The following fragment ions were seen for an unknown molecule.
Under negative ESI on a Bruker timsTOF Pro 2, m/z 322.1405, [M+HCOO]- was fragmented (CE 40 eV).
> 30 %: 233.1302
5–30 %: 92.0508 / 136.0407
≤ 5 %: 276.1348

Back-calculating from [M+HCOO]-, 322.1405 - 44.9982 yields a neutral mass of 277.1423 Da.
How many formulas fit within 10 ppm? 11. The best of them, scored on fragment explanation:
C14H19N3O3 -1.2 ppm, 100%
C9H20ClN7O +1.8 ppm, 82%
C8H20N7O2P +2.5 ppm, 100%
C12H18F3N3O +7.6 ppm, 100%
C10H15N9O +8.4 ppm, 100%
Both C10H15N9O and C14H19N3O3 rationalize the MS/MS pattern to the same extent, and the correct formula is C14H19N3O3 (-1.2 ppm, RDBE 7).
Fragment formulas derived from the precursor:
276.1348 C14H18N3O3-, loss of formic acid from the adduct (CH2O2)
233.1302 C13H17N2O2-, loss of C2H3NO3
92.0508 C6H6N-, loss of C9H14N2O5
The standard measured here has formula C14H19N3O3 and structure c1cc(NC(N)=O)cc(C(=O)N2CCOCC2(C)C)c1.
